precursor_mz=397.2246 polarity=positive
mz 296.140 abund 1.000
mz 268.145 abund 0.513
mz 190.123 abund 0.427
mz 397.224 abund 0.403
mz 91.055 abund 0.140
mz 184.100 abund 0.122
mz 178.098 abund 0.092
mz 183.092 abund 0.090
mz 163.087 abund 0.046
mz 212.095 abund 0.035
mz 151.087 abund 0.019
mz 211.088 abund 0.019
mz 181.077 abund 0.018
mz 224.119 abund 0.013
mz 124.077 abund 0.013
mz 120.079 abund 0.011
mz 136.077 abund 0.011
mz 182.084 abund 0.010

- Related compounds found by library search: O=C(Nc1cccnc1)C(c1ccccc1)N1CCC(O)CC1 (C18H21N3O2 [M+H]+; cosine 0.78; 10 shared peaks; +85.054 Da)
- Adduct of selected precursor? [M+H]+
- So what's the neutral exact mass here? 396.2161
- Formula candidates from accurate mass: C22H28N4O3 (+3.0 ppm), C17H37ClN4S2 (+6.3 ppm), C27H28N2O (-7.2 ppm), C12H29ClF4N8 (+8.4 ppm), C21H33ClF4 (-8.5 ppm); 61 CHNOPSFCl formulas within 10 ppm
- Predicted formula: C22H28N4O3
- State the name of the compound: 2-(4-hydroxypiperidin-1-yl)-N-[5-(morpholin-4-yl)pyridin-2-yl]-2-phenylacetamide
- Putative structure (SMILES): O=C(Nc1ccc(N2CCOCC2)cn1)C(c1ccccc1)N1CCC(O)CC1
- Instrument: Bruker timsTOF Pro 2
- Which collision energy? 20/40/60 eV combined
- CCS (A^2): 204.8
